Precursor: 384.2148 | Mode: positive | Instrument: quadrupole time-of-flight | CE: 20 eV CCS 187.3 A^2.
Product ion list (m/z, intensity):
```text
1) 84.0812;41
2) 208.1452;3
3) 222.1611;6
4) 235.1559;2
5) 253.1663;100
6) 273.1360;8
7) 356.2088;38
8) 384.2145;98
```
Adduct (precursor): [M+H]+. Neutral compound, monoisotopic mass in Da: 383.2070. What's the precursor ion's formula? C19H26N7O2+. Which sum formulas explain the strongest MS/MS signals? 222.1611 C12H20N3O+; 208.1452 C11H18N3O+; 84.0812 C5H10N+. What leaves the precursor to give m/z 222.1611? C7H6N4O. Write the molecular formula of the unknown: C19H25N7O2. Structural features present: amide; tertiary amine; benzene ring; piperazine; pyrrolidine. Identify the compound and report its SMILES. CN1CCCC1C(=O)N1CCN(C(=O)Cn2nnc(-c3ccccc3)n2)CC1.
